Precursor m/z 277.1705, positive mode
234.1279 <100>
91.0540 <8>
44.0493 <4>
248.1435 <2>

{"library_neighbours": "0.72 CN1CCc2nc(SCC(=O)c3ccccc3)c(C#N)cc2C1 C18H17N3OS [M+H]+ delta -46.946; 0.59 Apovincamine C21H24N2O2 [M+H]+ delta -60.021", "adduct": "[M+H]+", "formula": "C19H20N2", "fragments": "234.1279 C17H16N+, 91.0540 C7H7+, 44.0493 C2H6N+", "diagnostic_ions": "91.0540 = benzyl/tropylium", "class": "Indoles and derivatives / N-alkylindoles", "smiles": "CN1CCc2c(c3ccccc3n2Cc2ccccc2)C1", "name": "Mebhydrolin", "instrument": "Orbitrap ID-X", "collision_energy": "NCE 20"}
